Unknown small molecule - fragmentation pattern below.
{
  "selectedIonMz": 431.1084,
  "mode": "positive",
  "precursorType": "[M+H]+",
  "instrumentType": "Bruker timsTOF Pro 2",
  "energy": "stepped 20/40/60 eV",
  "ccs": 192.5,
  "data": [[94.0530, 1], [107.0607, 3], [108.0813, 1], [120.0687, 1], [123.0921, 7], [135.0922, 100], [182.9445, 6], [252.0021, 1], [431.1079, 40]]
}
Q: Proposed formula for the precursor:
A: C20H24BrN4O2+
Q: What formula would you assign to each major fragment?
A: 182.9445 C7H4BrO+; 135.0922 C8H11N2+; 123.0921 C7H11N2+
Q: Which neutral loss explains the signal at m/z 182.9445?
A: C13H20N4O
Q: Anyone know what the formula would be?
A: C20H23BrN4O2
Q: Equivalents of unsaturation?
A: 11
Q: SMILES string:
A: O=C(NCc1cnc2n1CCCC2)C1CCCN1C(=O)c1ccc(Br)cc1
